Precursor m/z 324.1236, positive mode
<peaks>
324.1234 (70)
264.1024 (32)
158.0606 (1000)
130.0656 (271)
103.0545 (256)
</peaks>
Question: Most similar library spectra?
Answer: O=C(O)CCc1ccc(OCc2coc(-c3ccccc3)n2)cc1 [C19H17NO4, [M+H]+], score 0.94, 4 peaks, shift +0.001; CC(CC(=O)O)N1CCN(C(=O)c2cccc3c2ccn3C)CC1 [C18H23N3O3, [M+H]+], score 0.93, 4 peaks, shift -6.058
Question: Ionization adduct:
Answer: [M+H]+
Question: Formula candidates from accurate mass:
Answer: C19H17NO4 (+1.8 ppm), C12H19F6NS (+6.4 ppm), C9H19Cl2N9 (+7.0 ppm), C14H15F2N5O2 (-9.5 ppm); 51 CHNOPSFCl formulas within 10 ppm
Question: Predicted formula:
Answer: C19H17NO4
Question: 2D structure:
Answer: COC(=O)Cc1ccc(OCc2coc(-c3ccccc3)n2)cc1
Question: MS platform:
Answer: Bruker timsTOF Pro 2
Question: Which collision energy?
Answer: 20 eV
Question: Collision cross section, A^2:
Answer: 169.9
